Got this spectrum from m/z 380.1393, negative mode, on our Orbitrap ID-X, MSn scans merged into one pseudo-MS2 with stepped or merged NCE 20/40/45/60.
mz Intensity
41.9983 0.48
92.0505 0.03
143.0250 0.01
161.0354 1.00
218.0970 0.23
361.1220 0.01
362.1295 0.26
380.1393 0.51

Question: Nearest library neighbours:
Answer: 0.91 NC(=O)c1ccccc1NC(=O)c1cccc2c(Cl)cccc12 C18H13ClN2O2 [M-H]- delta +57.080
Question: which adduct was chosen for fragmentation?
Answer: [M-H]-
Question: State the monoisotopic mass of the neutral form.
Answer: 381.1477
Question: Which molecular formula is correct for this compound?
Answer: C24H19N3O2
Question: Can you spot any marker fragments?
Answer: 41.9983 = cyanate
Question: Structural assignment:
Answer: Cc1ccc(-c2cc(C(=O)Nc3ccccc3C(N)=O)c3ccccc3n2)cc1
